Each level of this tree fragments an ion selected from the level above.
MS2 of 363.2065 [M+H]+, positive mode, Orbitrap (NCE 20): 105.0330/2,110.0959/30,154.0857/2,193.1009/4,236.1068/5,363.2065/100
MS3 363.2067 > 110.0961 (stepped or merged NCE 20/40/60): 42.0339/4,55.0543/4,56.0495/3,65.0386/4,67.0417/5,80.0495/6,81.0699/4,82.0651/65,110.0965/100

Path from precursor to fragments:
C23H27N2O2+ -(C16H15NO2)-> C7H12N+
{"formula": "C23H26N2O2", "smiles": "O=C(OC1CN2CCC1CC2)N1CCc2ccccc2C1c1ccccc1", "name": "Solifenacin"}
